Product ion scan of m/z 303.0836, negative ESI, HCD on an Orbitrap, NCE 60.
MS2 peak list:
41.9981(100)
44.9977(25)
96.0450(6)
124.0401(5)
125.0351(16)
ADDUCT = [M+HCOO]-
FORMULA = C10H14N2O6
DIAGNOSTIC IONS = 41.9981 = cyanate
CLASS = Nucleosides, nucleotides, and analogues / Pyrimidine nucleosides
NP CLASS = Carbohydrates; Nucleosides
GROUPS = alcohol, pyrimidine
SMILES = Cc1cn(C2OC(CO)C(O)C2O)c(=O)[nH]c1=O
NAME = 5-Methyluridine
REPORTED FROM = Ctenodiscus crispatus
